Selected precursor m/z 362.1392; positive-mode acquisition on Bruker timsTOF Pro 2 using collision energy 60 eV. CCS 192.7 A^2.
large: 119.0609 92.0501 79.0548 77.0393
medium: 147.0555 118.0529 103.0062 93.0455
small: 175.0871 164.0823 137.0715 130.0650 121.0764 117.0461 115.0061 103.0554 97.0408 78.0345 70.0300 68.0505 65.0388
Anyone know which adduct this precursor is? [M+H]+. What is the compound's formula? C17H20ClN5O2. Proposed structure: O=C(NC1CC(Cn2cc(Cl)cn2)CC1O)c1cnc(C2CC2)nc1.
